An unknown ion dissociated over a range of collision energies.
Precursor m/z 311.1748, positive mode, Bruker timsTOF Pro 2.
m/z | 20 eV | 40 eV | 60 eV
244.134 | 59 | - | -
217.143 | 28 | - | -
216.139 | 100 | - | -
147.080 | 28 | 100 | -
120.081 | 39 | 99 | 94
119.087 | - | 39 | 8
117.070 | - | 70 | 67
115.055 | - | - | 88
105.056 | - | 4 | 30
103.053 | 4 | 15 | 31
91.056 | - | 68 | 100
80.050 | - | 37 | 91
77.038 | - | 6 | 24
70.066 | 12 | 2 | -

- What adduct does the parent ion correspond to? [M+H]+
- Note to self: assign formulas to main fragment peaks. 244.134 C15H18NO2+; 216.139 C14H18NO+; 147.080 C10H11O+; 120.081 C8H10N+; 117.070 C9H9+; 115.055 C9H7+; 105.056 C7H7N+; 103.053 C8H7+
- Neutral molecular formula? C19H22N2O2
- Proposed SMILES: O=C(COc1ccc2c(c1)CCC2)N1CCCC1c1ccc[nH]1
